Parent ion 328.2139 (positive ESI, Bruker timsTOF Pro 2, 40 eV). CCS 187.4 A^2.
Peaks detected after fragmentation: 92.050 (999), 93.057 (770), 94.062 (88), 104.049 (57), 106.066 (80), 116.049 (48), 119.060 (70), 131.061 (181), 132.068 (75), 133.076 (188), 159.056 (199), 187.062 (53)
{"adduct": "[M+H]+", "neutral_mass": "327.2059", "precursor_ion": "C18H26N5O+", "formula": "C18H25N5O", "smiles": "CC(C)CC1(CNC(=O)c2cn(Cc3cccnc3)nn2)CCC1"}
